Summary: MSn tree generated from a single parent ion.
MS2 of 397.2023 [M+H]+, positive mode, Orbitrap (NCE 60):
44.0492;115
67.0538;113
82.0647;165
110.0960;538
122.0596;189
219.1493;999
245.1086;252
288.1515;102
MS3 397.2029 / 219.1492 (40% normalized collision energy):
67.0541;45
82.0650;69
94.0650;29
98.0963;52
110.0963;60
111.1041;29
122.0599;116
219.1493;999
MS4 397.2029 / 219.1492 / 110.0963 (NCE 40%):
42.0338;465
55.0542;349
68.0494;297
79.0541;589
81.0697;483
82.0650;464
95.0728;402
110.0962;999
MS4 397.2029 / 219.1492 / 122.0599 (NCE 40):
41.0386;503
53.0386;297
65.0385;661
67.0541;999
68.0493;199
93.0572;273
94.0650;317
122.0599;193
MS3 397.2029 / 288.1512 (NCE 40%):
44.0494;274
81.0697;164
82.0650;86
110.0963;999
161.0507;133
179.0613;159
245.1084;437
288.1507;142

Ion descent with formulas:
C22H26FN4O2+, minus C9H7FN2O gives C13H19N2O+, minus C6H7NO gives C7H12N+
C22H26FN4O2+, minus C9H7FN2O gives C13H19N2O+, minus C6H11N gives C7H8NO+
C22H26FN4O2+, minus C6H7NO gives C16H19FN3O+
formula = C22H25FN4O2
smiles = Cc1nc2cc(F)ccc2c(=O)n1CC1CCN(Cc2cc(C3CC3)on2)CC1
